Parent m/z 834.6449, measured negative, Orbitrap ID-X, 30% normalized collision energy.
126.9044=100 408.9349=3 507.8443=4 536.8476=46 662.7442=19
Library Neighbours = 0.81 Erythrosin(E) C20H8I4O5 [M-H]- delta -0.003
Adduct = [M-H]-
Formula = C20H8I4O5
Fragments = 662.7442 C19H6I3O3-; 536.8476 C19H7I2O3-; 126.9044 I-
Diagnostic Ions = 126.9044 = iodide
Class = Benzopyrans / 1-benzopyrans
Name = Erythrosin B
Smiles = c12cc(I)c(O)c(I)c1Oc1c(cc(I)c(O)c1I)C21OC(=O)c2ccccc21
